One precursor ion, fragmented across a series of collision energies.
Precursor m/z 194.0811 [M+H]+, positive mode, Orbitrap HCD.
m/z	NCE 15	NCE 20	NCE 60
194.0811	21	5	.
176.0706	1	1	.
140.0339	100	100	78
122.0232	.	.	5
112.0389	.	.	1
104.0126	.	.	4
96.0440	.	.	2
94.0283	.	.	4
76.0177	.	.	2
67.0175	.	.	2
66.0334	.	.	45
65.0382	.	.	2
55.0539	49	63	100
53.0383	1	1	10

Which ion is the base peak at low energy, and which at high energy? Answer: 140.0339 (C6H6NO3+) and 55.0539 (C4H7+), respectively.
Fragments	140.0339 C6H6NO3+; 66.0334 C4H4N+; 55.0539 C4H7+
Formula	C10H11NO3
Smiles	O=C(O)c1ccnc(OC2CCC2)c1
